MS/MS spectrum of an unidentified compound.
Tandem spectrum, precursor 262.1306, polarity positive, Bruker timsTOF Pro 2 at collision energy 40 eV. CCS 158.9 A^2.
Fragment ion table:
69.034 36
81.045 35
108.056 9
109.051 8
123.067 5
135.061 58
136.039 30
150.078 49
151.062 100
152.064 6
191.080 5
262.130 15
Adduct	[M+H]+
Formula	C12H15N5O2
Name	N-methyl-5-(5-{[(3R)-oxolan-3-yl]methyl}-1,2,4-oxadiazol-3-yl)pyrazin-2-amine
Smiles	CNc1cnc(-c2noc(CC3CCOC3)n2)cn1
